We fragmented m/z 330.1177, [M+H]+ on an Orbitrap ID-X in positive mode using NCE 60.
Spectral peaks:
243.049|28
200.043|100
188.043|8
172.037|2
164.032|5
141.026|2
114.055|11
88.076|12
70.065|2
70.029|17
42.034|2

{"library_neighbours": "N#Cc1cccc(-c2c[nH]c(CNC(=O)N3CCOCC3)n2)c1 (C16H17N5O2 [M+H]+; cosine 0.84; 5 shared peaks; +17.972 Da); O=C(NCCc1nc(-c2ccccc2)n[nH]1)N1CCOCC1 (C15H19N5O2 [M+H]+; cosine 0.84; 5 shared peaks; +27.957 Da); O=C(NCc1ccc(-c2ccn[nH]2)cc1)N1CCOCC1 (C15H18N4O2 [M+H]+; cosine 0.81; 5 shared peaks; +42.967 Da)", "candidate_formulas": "C12H21F2NO5S (-1.3 ppm), C13H14F3N5O2 (+1.4 ppm), C15H20FNO4S (+2.2 ppm), C11H19N7OS2 (+3.6 ppm), C10H21ClFN5O2S (+4.8 ppm); 26 CHNOPSFCl formulas within 5 ppm", "formula": "C13H14F3N5O2", "fragments": "243.049 C9H6F3N4O+, 200.043 C8H5F3N3+, 114.055 C5H8NO2+, 88.076 C4H10NO+, 70.029 C3H4NO+", "groups": "urea; pyridine; morpholine; trifluoromethyl", "smiles": "O=C(NCc1nnc2cc(C(F)(F)F)ccn12)N1CCOCC1"}
